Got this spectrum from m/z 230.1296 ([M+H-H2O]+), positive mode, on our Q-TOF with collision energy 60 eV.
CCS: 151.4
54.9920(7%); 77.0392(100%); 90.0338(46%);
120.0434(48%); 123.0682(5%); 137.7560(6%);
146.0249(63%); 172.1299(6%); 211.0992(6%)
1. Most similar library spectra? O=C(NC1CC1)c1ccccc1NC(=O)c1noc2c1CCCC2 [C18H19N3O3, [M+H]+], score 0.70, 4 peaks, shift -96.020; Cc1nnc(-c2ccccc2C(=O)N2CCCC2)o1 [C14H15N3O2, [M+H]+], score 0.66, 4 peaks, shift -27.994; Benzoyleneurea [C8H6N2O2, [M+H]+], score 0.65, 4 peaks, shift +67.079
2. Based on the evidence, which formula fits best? C13H17N3O2
3. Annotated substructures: amide; primary amine; benzene ring
4. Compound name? 2-[2-(1-aminocyclobutyl)acetamido]benzamide
5. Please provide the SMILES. NC(=O)c1ccccc1NC(=O)CC1(N)CCC1
